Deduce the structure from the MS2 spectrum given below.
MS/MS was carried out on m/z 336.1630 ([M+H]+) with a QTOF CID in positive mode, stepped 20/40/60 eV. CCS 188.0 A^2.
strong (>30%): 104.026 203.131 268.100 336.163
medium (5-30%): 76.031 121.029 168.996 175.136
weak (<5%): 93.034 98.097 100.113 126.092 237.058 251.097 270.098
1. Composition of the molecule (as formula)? C18H25NO3S
2. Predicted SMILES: CC1CCN(C(=O)c2ccc(S(=O)(=O)C3CCCC3)cc2)CC1
3. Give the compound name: 1-[4-(cyclopentanesulfonyl)benzoyl]-4-methylpiperidine
